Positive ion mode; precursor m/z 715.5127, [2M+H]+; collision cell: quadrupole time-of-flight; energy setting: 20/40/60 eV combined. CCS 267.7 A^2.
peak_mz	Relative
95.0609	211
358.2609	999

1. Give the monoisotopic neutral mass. 357.2529
2. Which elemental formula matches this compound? C20H31N5O
3. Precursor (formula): C40H63N10O2+
4. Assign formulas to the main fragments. 358.2609 C20H32N5O+, 95.0609 C5H7N2+
5. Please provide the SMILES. n1(C)cncc1CN1CCCC(Cc2nc(C3CCCCCC3)no2)C1
